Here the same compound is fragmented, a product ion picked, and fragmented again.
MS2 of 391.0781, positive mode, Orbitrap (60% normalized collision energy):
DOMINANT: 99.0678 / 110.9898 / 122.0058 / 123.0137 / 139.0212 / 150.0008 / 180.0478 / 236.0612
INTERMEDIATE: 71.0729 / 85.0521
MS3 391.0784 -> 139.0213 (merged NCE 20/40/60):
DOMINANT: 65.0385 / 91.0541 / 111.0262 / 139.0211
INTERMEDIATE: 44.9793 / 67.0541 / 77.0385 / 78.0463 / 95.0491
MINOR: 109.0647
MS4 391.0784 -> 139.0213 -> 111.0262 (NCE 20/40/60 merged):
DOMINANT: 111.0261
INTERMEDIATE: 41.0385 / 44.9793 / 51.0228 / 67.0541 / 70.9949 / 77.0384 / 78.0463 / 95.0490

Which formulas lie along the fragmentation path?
C18H19N2O4S2+ -(C11H12N2O3S)-> C7H7OS+ -(CO)-> C6H7S+
adduct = [M+H]+
formula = C18H18N2O4S2
smiles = c1(S(=O)(=O)c2nc(-c3cccs3)oc2N2CCOCC2)ccc(C)cc1
